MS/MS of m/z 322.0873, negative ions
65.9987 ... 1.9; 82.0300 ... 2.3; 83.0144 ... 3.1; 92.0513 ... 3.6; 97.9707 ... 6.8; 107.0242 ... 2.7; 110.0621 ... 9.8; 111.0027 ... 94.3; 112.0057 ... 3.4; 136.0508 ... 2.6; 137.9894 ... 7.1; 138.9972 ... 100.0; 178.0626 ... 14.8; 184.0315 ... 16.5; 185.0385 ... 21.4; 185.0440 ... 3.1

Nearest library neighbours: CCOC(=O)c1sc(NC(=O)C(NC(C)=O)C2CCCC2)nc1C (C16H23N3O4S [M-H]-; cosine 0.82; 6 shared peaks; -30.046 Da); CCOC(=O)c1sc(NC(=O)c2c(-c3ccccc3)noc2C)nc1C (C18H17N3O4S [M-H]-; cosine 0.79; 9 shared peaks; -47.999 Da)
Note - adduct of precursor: [M-H]-
Empirical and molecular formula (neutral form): C14H17N3O4S
Major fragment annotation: 185.0385 C7H9N2O2S-, 184.0315 C7H8N2O2S-, 138.9972 C5H3N2OS-, 137.9894 C5H2N2OS-, 111.0027 C4H3N2S-, 110.0621 C6H8NO-, 92.0513 C6H6N-
Proposed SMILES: CCOC(=O)c1sc(NC(=O)c2c(CC)noc2C)nc1C
Instrument: Bruker timsTOF Pro 2
Collision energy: 40 eV
CCS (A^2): 180.5
